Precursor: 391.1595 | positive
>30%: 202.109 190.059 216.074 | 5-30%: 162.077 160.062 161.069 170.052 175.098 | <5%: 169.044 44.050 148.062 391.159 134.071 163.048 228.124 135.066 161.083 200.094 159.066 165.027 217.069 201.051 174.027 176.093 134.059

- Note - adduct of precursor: [M+H]+
- Predicted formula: C17H17F3N8
- Enter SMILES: FC(F)(F)c1ccnc(N2CCN(c3ncnc4c3ncn4C3CC3)CC2)n1
- Instrument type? Orbitrap ID-X
- CE: NCE 60%
